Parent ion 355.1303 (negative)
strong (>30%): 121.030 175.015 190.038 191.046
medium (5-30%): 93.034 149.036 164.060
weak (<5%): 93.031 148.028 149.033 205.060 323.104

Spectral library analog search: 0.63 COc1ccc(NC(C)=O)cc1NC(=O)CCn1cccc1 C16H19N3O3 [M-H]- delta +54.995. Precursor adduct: [M-H]-. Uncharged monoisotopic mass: 356.1372. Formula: C19H20N2O5. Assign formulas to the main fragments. 191.046 C9H7N2O3-, 190.038 C9H6N2O3-, 121.030 C7H5O2-. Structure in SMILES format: COc1ccc(NC(C)=O)cc1NC(=O)Cc1ccc2c(c1)OCCO2. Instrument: Bruker timsTOF Pro 2. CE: 40 eV. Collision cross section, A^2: 192.1.
